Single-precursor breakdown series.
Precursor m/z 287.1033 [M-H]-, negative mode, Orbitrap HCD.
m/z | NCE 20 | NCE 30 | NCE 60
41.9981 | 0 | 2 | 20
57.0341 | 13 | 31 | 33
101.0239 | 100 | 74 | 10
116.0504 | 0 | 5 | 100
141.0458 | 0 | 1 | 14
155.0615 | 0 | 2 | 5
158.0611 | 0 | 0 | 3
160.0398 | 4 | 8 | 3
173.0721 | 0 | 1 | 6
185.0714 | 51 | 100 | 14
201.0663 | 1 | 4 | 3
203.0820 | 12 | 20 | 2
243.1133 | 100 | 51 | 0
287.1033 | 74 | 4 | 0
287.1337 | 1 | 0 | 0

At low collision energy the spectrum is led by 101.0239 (C4H5O3-); at high energy, 116.0504 (C8H6N-) takes over.
Question: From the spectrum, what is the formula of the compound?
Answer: C15H16N2O4
Question: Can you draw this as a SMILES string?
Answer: O=C(O)CC1COCCN1C(=O)c1cccc2cc[nH]c12
